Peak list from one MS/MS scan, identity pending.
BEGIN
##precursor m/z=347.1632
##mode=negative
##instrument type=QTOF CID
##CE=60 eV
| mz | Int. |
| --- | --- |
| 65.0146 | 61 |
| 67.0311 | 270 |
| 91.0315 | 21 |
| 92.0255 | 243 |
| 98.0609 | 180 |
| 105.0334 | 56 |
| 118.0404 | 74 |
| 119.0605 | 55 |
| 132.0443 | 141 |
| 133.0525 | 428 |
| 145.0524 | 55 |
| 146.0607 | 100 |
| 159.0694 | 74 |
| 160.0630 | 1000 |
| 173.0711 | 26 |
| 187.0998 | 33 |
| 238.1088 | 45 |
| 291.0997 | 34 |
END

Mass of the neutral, [M-H]- basis: 347.1632 + 1.0073 = 348.1705 Da
Taking C19H20N6O from the 53 candidates at 10 ppm (+1.8 ppm error, RDBE 13).
Interpretation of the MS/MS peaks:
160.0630 C7H6N5-, loss of C12H13NO
159.0694 C8H7N4-, loss of C11H12N2O
146.0607 C9H8NO-, loss of C10H11N5
132.0443 C8H6NO-, loss of C11H13N5
98.0609 C5H8NO-, loss of C14H11N5
92.0255 C4H2N3-, loss of C15H17N3O
67.0311 C3H3N2-, loss of C16H16N4O
Substructures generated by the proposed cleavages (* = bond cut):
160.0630 *Nc1cncc(-n2cccn2)n1
132.0443 *Cc1cccc(NC(*)=O)c1
98.0609 *NC(=O)C1CCC1
92.0255 *Nc1cncc(*)n1
Best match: N-[3-({[6-(1H-pyrazol-1-yl)pyrazin-2-yl]amino}methyl)phenyl]cyclobutanecarboxamide (C19H20N6O), SMILES O=C(Nc1cccc(CNc2cncc(-n3cccn3)n2)c1)C1CCC1
